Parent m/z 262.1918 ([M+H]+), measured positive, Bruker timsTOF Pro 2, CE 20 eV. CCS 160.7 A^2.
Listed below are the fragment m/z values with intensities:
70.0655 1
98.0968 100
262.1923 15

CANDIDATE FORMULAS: C15H23N3O (+1.6 ppm), C12H24FN3O2 (-2.8 ppm), C13H28NO2P (-4.8 ppm), C14H28ClNO (-5.4 ppm); 5 CHNOPSFCl formulas within 10 ppm
FORMULA: C15H23N3O
GROUPS: amide, secondary amine, tertiary amine, benzene ring, pyrrolidine
SMILES: C(=O)(NC)c1ccc(CNCC2CCCN2C)cc1
NAME: N-methyl-4-({[(1-methylpyrrolidin-2-yl)methyl]amino}methyl)benzamide
